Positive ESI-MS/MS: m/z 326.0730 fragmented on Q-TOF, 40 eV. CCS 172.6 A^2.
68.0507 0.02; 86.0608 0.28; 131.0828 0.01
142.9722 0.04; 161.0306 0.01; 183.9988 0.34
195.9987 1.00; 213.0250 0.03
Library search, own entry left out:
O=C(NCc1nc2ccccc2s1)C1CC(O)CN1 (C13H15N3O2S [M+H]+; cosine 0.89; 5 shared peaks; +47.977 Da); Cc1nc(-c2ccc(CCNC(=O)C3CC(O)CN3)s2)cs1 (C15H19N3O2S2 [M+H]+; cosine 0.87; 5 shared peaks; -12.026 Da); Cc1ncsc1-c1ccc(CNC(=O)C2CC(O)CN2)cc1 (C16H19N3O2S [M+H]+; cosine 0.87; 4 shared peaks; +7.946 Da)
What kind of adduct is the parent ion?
[M+H]+
Molecule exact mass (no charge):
325.0652
Best-fit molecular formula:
C14H16ClN3O2S
Main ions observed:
195.9987 C9H7ClNS+, 183.9988 C8H7ClNS+, 86.0608 C4H8NO+
Functional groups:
amide; alcohol; secondary amine; benzene ring; pyrrolidine; thiazole; aryl chloride
Resolved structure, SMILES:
O=C(NCCc1nc2cc(Cl)ccc2s1)C1CC(O)CN1
